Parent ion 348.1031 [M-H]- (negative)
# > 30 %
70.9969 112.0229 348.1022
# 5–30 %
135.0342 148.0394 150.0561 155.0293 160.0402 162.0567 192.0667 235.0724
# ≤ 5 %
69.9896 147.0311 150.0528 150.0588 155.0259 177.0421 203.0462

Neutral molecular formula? C16H19N3O4S. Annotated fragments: 162.0567 C9H8NO2-; 155.0293 C6H7N2OS-; 112.0229 C5H6NS-. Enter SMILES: COc1cc(CNC(=O)c2sc(C)nc2C)ccc1OCC(N)=O. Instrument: Bruker timsTOF Pro 2. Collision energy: stepped 20/40/60 eV. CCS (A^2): 190.3.
